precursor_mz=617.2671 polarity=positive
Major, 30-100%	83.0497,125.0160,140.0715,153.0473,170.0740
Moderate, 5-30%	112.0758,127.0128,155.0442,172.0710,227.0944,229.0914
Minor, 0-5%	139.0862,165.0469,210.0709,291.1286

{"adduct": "[2M+H]+", "formula": "C16H21ClN2O2", "fragments": "170.0740 C9H13ClN+; 153.0473 C9H10Cl+; 125.0160 C7H6Cl+", "smiles": "CC(Cc1ccccc1Cl)NC(=O)CNC(=O)C1CC1C", "instrument": "Bruker timsTOF Pro 2", "collision_energy": "60 eV", "ccs": "237.3"}
